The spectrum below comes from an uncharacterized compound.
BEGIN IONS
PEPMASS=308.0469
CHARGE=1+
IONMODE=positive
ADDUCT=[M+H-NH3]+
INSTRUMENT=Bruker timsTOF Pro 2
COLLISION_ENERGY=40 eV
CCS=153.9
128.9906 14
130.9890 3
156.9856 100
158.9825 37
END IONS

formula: C13H13ClF4N2O
name: 1-(4-chloro-2-fluorobenzoyl)-6-(trifluoromethyl)piperidin-3-amine
smiles: N1(C(=O)c2ccc(Cl)cc2F)CC(N)CCC1C(F)(F)F
